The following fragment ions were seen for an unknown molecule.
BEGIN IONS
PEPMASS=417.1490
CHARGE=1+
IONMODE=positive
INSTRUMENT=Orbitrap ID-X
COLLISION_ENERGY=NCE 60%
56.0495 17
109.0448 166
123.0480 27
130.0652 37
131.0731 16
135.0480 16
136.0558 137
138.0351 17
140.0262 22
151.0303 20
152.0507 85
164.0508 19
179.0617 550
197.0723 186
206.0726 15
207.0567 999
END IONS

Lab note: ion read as [M+H]+, so M = 417.1490 - 1.0073 = 416.1417 Da.
Tolerance 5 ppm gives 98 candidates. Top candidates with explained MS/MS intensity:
C21H22ClFN4O2 +0.5 ppm, 100%
C16H19F3N6O4 -0.6 ppm, 100%
C20H22FN4O3P +0.9 ppm, 100%
C14H22ClFN10S -1.2 ppm, 100%
C17H23F2N4O4P -1.9 ppm, 100%
Fragment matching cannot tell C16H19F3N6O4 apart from C21H22ClFN4O2; the correct formula is C21H22ClFN4O2 (+0.5 ppm, RDBE 12).
Taking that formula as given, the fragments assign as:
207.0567 C10H8FN2O2+, loss of C11H15ClN2
179.0617 C9H8FN2O+, loss of C12H15ClN2O
152.0507 C8H7FNO+, loss of C13H16ClN3O
136.0558 C8H7FN+, loss of C13H16ClN3O2
130.0652 C9H8N+, loss of C12H15ClFN3O2
109.0448 C7H6F+, loss of C14H17ClN4O2; fluorobenzyl
So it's O=C(c1cc(N2CCNC2=O)ccc1F)N1CCCN(c2ccccc2Cl)CC1, which fits C21H22ClFN4O2.
